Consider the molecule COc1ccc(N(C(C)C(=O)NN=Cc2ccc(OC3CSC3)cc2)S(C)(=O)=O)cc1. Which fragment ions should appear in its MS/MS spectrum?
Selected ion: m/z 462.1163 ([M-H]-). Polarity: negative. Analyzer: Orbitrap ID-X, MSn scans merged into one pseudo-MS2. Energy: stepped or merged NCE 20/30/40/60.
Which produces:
254.0491|999,60.9752|442,185.0152|140,239.0258|133,384.1382|120,78.9857|113,41.0031|94,118.0299|91,193.0979|91,160.0403|68,134.0485|66,175.0637|59,178.0746|47,63.9623|45,174.0560|43,200.0385|41
